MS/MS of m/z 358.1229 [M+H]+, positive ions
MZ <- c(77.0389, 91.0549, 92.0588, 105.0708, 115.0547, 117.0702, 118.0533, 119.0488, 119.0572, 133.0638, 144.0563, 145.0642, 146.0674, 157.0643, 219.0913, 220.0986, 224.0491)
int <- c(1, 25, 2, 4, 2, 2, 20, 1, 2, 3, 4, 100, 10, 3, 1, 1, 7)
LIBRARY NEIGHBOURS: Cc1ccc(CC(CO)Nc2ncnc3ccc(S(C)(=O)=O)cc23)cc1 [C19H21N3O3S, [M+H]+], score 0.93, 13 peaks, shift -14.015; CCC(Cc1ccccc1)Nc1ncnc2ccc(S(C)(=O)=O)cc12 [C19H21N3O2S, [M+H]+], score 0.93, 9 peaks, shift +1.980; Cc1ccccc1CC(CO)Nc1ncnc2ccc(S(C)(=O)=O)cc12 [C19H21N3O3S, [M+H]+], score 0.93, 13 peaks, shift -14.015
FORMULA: C18H19N3O3S
FRAGMENTS: 224.0491 C9H10N3O2S+; 144.0563 C8H6N3+; 91.0549 C7H7+
DIAGNOSTIC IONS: 91.0549 = benzyl/tropylium
SMILES: CS(=O)(=O)c1ccc2ncnc(NC(CO)Cc3ccccc3)c2c1
NAME: (2S)-2-[(6-methanesulfonylquinazolin-4-yl)amino]-3-phenylpropan-1-ol
INSTRUMENT: Bruker timsTOF Pro 2
COLLISION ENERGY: 60 eV
CCS: 183.3
